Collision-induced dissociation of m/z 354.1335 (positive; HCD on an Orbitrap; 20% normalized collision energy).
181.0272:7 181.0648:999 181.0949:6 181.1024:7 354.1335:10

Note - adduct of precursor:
[M+H]+
What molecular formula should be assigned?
C20H19NO5
Loss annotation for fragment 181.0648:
C7H11NO4
Class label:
Benzopyrans / 1-benzopyrans
Propose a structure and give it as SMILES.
NC(CC1c2ccccc2Oc2ccccc21)(C(=O)O)C1CC1C(=O)O
